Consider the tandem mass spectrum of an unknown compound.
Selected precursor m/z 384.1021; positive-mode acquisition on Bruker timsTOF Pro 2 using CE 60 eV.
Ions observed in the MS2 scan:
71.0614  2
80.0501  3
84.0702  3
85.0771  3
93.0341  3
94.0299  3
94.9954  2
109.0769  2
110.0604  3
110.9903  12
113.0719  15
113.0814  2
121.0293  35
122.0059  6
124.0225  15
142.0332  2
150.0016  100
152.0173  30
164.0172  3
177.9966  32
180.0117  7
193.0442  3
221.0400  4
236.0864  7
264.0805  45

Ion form [M+H]+; neutral M computed as 384.1021 - 1.0073 = 383.0948.
Formula: C19H17N3O4S, +2.2 ppm, RDBE 13 (one of 145 candidates at 10 ppm).
Peak-by-peak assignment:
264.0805 C12H14N3O2S+, loss of C7H4O2
177.9966 C8H4NO2S+, loss of C11H14N2O2
152.0173 C7H6NOS+, loss of C12H12N2O3
150.0016 C7H4NOS+, loss of C12H14N2O3
121.0293 C7H5O2+, loss of C12H13N3O2S
Structure: c1(-c2ccco2)ncc(C(=O)N2CCN(C(=O)c3ccccc3O)CC2)s1 (C19H17N3O4S).
